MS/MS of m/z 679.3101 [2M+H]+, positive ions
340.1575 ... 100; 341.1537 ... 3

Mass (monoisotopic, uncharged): 339.1507
Which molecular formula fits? C15H19F2N5O2
Peak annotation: 340.1575 C15H20F2N5O2+
Instrument: Bruker timsTOF Pro 2
Collision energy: 20 eV
CCS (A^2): 256.1
